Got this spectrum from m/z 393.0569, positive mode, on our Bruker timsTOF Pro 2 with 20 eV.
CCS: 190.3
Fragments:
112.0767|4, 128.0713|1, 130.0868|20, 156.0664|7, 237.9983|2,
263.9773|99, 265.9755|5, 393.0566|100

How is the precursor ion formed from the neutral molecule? [M+H]+
Computed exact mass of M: 392.0484
Which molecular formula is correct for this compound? C16H17BrN4O3
Annotated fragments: 263.9773 C10H7BrN3O+; 156.0664 C7H10NO3+; 130.0868 C6H12NO2+; 112.0767 C6H10NO+
Name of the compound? 1-{[1-(2-bromophenyl)-1H-pyrazol-4-yl]carbamoyl}piperidine-4-carboxylic acid
Please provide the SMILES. O=C(O)C1CCN(C(=O)Nc2cnn(-c3ccccc3Br)c2)CC1
